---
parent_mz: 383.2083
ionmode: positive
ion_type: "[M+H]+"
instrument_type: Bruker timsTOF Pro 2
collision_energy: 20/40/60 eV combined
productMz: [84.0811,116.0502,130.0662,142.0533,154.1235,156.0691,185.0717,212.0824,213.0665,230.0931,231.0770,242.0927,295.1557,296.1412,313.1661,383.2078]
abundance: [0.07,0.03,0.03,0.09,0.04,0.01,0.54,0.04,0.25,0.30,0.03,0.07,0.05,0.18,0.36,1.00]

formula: C21H26N4O3
smiles: Cc1cc(=O)c(C(=O)N2CCCC(NC(=O)C(C)C)C2)nn1-c1ccccc1
